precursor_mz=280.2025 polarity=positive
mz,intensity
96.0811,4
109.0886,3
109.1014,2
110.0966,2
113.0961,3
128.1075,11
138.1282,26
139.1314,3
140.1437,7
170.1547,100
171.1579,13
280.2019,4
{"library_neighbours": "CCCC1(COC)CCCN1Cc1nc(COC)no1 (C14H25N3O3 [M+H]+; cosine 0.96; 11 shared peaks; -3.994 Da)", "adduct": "[M+H]+", "neutral_mass": "279.1947", "formula": "C15H25N3O2", "smiles": "CCCC1(COC)CCCN1Cc1nc(C2CC2)no1", "instrument": "Bruker timsTOF Pro 2", "collision_energy": "stepped 20/40/60 eV", "ccs": "168.2"}
